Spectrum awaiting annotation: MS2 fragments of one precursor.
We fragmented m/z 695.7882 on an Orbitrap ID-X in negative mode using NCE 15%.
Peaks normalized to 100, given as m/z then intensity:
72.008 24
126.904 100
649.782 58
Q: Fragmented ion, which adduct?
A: [M+HCOO]-
Q: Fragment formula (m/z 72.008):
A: C2H2NO2-
Q: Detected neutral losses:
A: CH2O2 (formic acid from the adduct) to 649.782
Q: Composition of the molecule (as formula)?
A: C15H12I3NO4
Q: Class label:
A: Carboxylic acids and derivatives / Amino acids, peptides, and analogues
Q: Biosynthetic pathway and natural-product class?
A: Amino acids and Peptides / Small peptides
Q: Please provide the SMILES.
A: Ic1cc(CC(N)C(=O)O)cc(I)c1Oc1ccc(O)c(I)c1
Q: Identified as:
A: liothyronine
Q: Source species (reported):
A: Homo sapiens
